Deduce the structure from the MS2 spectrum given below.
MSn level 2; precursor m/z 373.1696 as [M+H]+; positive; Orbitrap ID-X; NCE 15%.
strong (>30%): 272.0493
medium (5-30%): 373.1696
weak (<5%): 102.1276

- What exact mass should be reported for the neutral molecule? 372.1620
- Formula, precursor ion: C19H25N4O2S+
- State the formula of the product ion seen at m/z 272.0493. C13H10N3O2S+
- What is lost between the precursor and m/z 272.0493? C6H15N
- Which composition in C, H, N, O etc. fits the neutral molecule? C19H24N4O2S
- Structure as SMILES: CC(C)N(C(=O)CSc1ccc(NC(=O)c2ccccc2)nn1)C(C)C
